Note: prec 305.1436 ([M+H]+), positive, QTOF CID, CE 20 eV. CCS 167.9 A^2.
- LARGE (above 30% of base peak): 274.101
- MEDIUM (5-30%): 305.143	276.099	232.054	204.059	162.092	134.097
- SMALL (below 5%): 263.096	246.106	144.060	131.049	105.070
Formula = C15H20N4OS
Neutral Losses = CH5N (methylamine) to 274.101
Smiles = c1(CC(Sc2nncn2C(C)C)C(=O)NC)ccccc1
